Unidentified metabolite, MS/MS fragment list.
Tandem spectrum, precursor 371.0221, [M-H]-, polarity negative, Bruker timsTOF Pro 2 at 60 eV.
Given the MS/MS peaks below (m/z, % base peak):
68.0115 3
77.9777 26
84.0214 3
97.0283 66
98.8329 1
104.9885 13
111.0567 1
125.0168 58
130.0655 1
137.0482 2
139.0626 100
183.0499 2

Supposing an [M-H]- ion, M works out to 371.0221 + 1.0073 = 372.0294 Da.
Taking C13H13ClN4O5S from the 186 candidates at 10 ppm (-0.4 ppm error, RDBE 9).
Major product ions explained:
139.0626 C5H7N4O-, loss of C8H5ClO4S
125.0168 C7H6Cl-, loss of C6H6N4O5S
77.9777 CH2O2S-, loss of C12H10ClN4O3
Verdict: O=C(O)C1Cn2c(n[nH]c2=O)CN1S(=O)(=O)Cc1ccccc1Cl (formula C13H13ClN4O5S).
